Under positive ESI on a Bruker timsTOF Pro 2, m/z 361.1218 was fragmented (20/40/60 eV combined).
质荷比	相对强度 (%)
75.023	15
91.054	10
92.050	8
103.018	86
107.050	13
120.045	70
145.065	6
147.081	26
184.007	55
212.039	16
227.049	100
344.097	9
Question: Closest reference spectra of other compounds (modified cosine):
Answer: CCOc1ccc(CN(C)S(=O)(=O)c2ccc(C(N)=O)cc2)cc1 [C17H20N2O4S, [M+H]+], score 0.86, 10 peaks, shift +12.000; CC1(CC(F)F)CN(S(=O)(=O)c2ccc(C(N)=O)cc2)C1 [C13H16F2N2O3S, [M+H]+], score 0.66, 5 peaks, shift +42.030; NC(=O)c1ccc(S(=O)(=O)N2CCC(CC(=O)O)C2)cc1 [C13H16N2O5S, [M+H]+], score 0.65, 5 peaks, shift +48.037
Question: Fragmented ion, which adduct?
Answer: [M+H]+
Question: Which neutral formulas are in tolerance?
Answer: C18H20N2O4S (+0.4 ppm), C17H18FN4O2P (-1.7 ppm), C13H21ClN6O2S (+2.8 ppm), C11H23ClFN4O4P (+4.4 ppm), C8H22Cl2N10S (+5.2 ppm); 105 CHNOPSFCl formulas within 10 ppm
Question: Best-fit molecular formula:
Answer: C18H20N2O4S
Question: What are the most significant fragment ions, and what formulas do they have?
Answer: 227.049 C9H11N2O3S+, 120.045 C7H6NO+, 103.018 C7H3O+
Question: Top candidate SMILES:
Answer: c1cc(C(N)=O)ccc1S(=O)(=O)N(C)Cc1ccc(OCC=C)cc1
